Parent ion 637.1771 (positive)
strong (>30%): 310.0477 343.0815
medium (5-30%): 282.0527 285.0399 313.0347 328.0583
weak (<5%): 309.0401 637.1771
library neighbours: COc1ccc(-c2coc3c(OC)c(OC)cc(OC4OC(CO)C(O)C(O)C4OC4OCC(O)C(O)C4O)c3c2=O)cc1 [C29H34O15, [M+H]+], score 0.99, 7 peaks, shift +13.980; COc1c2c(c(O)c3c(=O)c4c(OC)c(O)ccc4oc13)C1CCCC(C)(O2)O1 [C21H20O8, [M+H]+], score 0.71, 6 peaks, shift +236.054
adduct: [M+H]+
neutral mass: 636.1690
formula: C29H32O16
fragments: 343.0815 C18H15O7+; 313.0347 C16H9O7+; 310.0477 C17H10O6+
rdbe: 14
class: Isoflavonoid O-glycosides
smiles: COc1c(OC2OC(COC3OCC(O)(CO)C3O)C(O)C(O)C2O)cc2occ(-c3ccc4c(c3)OCO4)c(=O)c2c1OC
instrument: Orbitrap ID-X
collision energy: merged NCE 15/20/60
